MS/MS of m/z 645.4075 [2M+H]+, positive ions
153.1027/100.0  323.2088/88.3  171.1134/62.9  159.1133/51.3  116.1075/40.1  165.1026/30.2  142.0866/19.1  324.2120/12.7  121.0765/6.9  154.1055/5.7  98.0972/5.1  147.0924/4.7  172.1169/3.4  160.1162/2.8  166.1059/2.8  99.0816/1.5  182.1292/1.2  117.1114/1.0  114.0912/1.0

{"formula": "C16H26N4O3", "rdbe": "6", "groups": "alcohol, urea, piperidine, pyrazole", "smiles": "CC1C(O)CCCN1C(=O)NCC1CCCOC1c1cn[nH]c1", "name": "rac-3-hydroxy-2-methyl-N-{[(2R,3S)-2-(1H-pyrazol-4-yl)oxan-3-yl]methyl}piperidine-1-carboxamide", "instrument": "Bruker timsTOF Pro 2", "collision_energy": "40 eV", "ccs": "258.9"}
